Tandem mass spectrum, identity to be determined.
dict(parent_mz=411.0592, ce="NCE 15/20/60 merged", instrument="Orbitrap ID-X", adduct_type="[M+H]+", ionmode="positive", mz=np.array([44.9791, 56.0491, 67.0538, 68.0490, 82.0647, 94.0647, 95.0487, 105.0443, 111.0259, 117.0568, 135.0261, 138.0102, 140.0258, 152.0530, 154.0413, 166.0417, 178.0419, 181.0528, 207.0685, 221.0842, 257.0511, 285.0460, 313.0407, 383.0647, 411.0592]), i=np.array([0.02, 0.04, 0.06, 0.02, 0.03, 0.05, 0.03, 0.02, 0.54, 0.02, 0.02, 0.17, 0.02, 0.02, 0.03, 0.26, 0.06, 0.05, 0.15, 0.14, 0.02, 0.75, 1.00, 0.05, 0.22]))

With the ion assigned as [M+H]+, the free molecule has mass 411.0592 - 1.0073 = 410.0519.
136 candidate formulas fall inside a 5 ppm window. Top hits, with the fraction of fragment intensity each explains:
C10H14F4N4O7S 0.0 ppm, 100%
C16H15FN4O4S2 +0.1 ppm, 100%
C14H9F3N8O2S -0.5 ppm, 100%
C18H19ClN2O3S2 -1.6 ppm, 100%
In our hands C18H19ClN2O3S2 and C10H14F4N4O7S covered the product ions equally; we went with C18H19ClN2O3S2 (-1.6 ppm, RDBE 10).
With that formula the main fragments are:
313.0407 C13H14ClN2O3S+, loss of C5H6S
285.0460 C12H14ClN2O2S+, loss of C6H6OS
221.0842 C12H14ClN2+, loss of C6H6O3S2
207.0685 C11H12ClN2+, loss of C7H8O3S2
166.0417 C9H9ClN+, loss of C9H11NO3S2
138.0102 C7H5ClN+, loss of C11H15NO3S2
111.0259 C6H7S+, loss of C12H13ClN2O3S
Which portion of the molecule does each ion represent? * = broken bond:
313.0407 *CN1CC(=O)N(c2ccc(Cl)cc2)C2CS(=O)(=O)CC21
111.0259 *CCc1cccs1
The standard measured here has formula C18H19ClN2O3S2 and structure O=C1CN(CCc2cccs2)C2CS(=O)(=O)CC2N1c1ccc(Cl)cc1.
